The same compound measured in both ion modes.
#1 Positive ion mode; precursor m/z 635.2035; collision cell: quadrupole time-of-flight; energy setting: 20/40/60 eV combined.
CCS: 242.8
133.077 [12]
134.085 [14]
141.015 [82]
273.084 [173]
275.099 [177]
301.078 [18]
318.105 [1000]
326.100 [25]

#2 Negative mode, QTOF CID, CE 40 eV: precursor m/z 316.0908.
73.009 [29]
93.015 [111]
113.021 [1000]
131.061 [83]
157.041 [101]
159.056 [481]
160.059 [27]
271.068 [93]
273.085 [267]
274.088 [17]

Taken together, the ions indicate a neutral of 317.0981 from 635.2035 as [2M+H]+, 317.0981 from 316.0908 as [M-H]-.
{"formula": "C16H13F2N3O2", "fragments": "from the [M-H]- precursor, 273.085 C15H11F2N2O-; 271.068 C15H9F2N2O-; 159.056 C9H7N2O-; 113.021 C6H3F2-; 93.015 C6H2F-", "smiles": "NC(=O)N1CCc2cc(NC(=O)c3ccc(F)c(F)c3)ccc21"}
